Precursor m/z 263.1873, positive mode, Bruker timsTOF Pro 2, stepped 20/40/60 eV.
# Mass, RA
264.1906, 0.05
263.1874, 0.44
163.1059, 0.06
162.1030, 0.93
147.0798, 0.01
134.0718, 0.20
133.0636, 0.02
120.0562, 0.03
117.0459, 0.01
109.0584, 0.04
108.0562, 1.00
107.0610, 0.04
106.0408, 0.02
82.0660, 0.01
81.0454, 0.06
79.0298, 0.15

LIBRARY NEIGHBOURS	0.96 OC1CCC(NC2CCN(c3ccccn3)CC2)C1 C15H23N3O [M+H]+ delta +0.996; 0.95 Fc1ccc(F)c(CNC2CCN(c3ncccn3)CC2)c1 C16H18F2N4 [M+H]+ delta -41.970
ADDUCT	[M+H]+
NEUTRAL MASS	262.1794
FORMULA	C14H22N4O
SMILES	CC1CN(C2CCN(c3cnccn3)CC2)CCO1
